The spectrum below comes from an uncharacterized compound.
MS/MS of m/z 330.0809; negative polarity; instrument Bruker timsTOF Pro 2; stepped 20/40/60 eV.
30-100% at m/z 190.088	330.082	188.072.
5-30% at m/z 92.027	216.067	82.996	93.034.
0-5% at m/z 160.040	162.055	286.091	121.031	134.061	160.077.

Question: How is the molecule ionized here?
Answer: [M-H]-
Question: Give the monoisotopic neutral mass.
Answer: 331.0878
Question: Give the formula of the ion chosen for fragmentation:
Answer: C17H16NO4S-
Question: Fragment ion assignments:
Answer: 190.088 C11H12NO2-; 188.072 C11H10NO2-; 92.027 C6H4O-
Question: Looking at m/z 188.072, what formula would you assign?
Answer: C11H10NO2-
Question: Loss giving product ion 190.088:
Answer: C6H4O2S
Question: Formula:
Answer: C17H17NO4S
Question: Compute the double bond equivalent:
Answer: 10
Question: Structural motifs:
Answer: carboxylic acid; amide; benzene ring; pyrrolidine; thiophene
Question: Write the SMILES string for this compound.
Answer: c1ccc(OCc2cccs2)cc1C(=O)N1CCCC1C(=O)O
Question: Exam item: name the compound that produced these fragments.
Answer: (2R)-1-{3-[(thiophen-2-yl)methoxy]benzoyl}pyrrolidine-2-carboxylic acid
